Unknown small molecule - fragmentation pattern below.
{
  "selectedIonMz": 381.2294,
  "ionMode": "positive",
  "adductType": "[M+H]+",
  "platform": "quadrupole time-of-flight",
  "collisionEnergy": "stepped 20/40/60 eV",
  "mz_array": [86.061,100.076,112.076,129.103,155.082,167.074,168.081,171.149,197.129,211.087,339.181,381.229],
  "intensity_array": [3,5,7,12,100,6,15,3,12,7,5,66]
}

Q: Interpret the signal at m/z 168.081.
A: C12H10N+
Q: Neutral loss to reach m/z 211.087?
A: C9H18N2O
Q: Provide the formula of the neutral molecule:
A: C22H28N4O2
Q: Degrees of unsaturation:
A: 11
Q: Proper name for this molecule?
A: 2-methyl-4-(morpholin-4-yl)-N-{[3-(pyridin-3-yl)phenyl]methyl}pyrrolidine-1-carboxamide
Q: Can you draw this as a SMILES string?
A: CC1CC(N2CCOCC2)CN1C(=O)NCc1cccc(-c2cccnc2)c1
